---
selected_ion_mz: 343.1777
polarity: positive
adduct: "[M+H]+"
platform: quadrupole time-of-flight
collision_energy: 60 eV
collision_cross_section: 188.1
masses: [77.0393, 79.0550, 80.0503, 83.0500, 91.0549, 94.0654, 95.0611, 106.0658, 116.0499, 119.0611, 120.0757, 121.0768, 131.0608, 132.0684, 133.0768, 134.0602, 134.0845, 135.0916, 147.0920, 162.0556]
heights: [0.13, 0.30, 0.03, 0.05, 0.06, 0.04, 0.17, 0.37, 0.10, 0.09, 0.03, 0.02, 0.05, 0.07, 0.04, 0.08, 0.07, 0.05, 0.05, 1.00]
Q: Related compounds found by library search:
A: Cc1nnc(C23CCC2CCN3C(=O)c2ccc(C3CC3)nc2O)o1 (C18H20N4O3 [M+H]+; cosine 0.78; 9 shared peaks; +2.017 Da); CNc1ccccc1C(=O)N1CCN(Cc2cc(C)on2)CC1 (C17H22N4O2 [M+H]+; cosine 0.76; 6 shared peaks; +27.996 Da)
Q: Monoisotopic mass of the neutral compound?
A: 342.1692
Q: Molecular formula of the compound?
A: C18H22N4O3
Q: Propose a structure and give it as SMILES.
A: c1cc(C(=O)NCC2CCOC2c2cnn(C)c2)c(O)nc1C1CC1
